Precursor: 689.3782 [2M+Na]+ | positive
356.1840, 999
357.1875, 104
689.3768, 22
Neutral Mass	333.1940
Formula	C19H27NO4
Fragments	356.1840 C19H27NNaO4+
Instrument	Bruker timsTOF Pro 2
Collision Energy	20 eV
Ccs	248.6
